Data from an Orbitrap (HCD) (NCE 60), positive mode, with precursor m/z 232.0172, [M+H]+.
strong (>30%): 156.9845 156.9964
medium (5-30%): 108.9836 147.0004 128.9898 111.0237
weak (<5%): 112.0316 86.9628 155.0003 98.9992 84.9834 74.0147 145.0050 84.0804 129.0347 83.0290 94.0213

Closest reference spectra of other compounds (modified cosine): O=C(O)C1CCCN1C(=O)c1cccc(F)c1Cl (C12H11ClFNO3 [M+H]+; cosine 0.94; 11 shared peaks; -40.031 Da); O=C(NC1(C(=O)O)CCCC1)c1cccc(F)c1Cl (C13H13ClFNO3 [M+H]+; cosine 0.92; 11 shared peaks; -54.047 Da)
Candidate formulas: C9H7ClFNO3 (+0.3 ppm), C5H8F2NO5P (-3.9 ppm), C4H8Cl2FN5O (+4.0 ppm), C5H5F4N3OS (+4.2 ppm), C6H8ClF2NO4 (-4.6 ppm); 11 CHNOPSFCl formulas within 5 ppm
Which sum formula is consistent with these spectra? C9H7ClFNO3
Assigned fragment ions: 156.9845 C7H3ClFO+; 128.9898 C6H3ClF+; 108.9836 C6H2Cl+
Identify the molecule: 2-[(2-chloro-6-fluorophenyl)formamido]acetic acid
Structure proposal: O=C(O)CNC(=O)c1c(F)cccc1Cl
